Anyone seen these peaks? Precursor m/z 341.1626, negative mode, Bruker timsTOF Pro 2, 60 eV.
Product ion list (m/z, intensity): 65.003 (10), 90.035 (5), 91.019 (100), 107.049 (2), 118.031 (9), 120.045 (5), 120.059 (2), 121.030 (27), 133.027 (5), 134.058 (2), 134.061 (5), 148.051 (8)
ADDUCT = [M-H]-
FORMULA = C18H22N4O3
SMILES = CN(Cc1ccc2c(c1)OCO2)C(=O)Nc1cc(C2CCC2)nn1C
